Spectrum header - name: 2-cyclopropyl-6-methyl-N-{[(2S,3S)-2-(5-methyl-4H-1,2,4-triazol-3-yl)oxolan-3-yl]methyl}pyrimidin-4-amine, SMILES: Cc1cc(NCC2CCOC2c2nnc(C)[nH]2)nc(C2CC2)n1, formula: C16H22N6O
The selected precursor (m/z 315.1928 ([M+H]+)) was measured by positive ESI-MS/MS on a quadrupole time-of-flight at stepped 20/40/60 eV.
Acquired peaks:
                 Mass    Relative intensity                   ion
             315.1935                   100            C16H23N6O+
             150.1030                    29              C8H12N3+
             162.1029                    18              C9H12N3+
             166.0979                    16             C8H12N3O+
             136.0873                     7              C7H10N3+
             133.0764                     6               C8H9N2+
             112.0508                     4              C4H6N3O+
             148.0871                     4              C8H10N3+
             154.0979                     3             C7H12N3O+
              83.0608                     2
             138.1032                     2              C7H12N3+
              83.0497                     2                C5H7O+
Collision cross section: 179.5
